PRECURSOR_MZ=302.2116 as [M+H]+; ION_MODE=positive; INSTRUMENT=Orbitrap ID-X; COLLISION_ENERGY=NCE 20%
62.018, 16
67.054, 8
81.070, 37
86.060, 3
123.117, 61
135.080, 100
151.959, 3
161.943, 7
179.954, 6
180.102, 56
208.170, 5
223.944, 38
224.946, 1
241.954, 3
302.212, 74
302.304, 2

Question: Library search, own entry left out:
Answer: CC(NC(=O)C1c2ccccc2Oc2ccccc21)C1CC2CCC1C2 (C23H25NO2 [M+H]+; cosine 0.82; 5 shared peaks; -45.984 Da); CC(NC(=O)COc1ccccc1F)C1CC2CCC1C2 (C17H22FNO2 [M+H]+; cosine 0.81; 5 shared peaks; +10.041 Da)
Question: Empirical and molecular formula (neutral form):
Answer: C19H27NO2
Question: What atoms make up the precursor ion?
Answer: C19H28NO2+
Question: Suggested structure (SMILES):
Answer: CCC(Oc1ccccc1)C(=O)NC(C)C1CC2CCC1C2
